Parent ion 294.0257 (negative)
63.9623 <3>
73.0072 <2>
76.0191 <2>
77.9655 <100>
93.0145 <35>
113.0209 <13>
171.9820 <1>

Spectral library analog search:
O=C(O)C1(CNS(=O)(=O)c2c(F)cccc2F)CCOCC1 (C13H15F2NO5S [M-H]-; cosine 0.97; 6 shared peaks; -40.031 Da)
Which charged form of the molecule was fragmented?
[M-H]-
Molecular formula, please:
C10H11F2NO5S
Assign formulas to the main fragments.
113.0209 C6H3F2-; 93.0145 C6H2F-; 77.9655 NO2S-
Top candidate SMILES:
c1cc(F)c(S(=O)(=O)NCC(C)(O)C(=O)O)c(F)c1
What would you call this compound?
3-(2,6-difluorobenzenesulfonamido)-2-hydroxy-2-methylpropanoic acid
MS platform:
Bruker timsTOF Pro 2
CE:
60 eV
CCS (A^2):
155.7
